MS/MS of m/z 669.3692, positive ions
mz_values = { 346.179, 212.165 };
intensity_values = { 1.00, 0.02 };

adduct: [2M+Na]+
formula: C18H26FNO3
precursor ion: C36H52F2N2NaO6+
groups: amide; benzene ring; aryl fluoride
smiles: CC(C)N(C(=O)CCCOc1ccccc1F)C1CCOCC1
instrument: Bruker timsTOF Pro 2
collision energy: 40 eV
ccs: 246.8
